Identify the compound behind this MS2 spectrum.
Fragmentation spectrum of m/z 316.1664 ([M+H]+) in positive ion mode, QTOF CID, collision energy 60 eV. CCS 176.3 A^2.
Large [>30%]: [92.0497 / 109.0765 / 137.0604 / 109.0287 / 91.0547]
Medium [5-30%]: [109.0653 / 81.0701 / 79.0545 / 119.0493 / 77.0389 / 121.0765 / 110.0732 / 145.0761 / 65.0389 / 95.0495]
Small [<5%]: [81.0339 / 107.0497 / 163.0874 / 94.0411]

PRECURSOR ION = C17H22N3O3+
FORMULA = C17H21N3O3
GROUPS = amide, pyridine, furan
SMILES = Cc1cccc(NC(=O)CCNC(=O)c2occc2C(C)C)n1
